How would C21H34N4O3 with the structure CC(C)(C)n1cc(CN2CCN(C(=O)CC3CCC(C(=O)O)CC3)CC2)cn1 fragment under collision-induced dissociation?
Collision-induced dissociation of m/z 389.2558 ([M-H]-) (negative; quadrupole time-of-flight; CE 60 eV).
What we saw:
389.253 (74)
253.156 (999)
229.109 (60)
224.129 (168)
165.115 (73)
160.054 (91)
154.122 (47)
140.109 (69)
125.063 (49)
123.081 (169)
95.050 (145)
91.030 (94)
